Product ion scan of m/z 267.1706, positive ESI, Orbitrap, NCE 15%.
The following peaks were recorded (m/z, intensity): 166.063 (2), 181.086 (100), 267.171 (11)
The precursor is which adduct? [M+H]+. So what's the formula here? C14H22N2O3. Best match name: Trimetazidine. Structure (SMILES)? C1CNCCN1Cc1ccc(OC)c(OC)c1OC.
